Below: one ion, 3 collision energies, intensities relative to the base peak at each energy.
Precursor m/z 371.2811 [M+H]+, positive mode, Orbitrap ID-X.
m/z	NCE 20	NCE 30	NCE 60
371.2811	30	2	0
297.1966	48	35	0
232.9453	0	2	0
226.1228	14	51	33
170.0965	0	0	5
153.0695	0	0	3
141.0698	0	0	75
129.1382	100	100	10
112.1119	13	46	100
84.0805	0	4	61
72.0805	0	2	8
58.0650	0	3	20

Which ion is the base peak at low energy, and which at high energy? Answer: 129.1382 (C7H17N2+) and 112.1119 (C7H14N+), respectively.
formula	C22H34N4O
class	Benzenoids > Naphthalenes
name	Naspm
smiles	NCCCNCCCCNCCCNC(=O)Cc1cccc2ccccc12
